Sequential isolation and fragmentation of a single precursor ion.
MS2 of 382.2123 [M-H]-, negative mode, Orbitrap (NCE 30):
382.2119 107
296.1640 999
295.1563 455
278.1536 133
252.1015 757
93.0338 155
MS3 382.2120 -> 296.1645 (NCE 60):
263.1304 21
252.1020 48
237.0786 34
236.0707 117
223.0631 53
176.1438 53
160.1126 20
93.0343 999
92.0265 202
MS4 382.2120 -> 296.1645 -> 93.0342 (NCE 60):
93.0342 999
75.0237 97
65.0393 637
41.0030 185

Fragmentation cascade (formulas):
C22H28N3O3- -(C3H6N2O)-> C19H22NO2- -(C13H17NO)-> C6H5O-
1. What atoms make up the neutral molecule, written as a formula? C22H29N3O3
2. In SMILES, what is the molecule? CC(Oc1ccc(C(=O)Nc2c(C(C)C)cccc2C(C)C)cc1)C(=O)NN
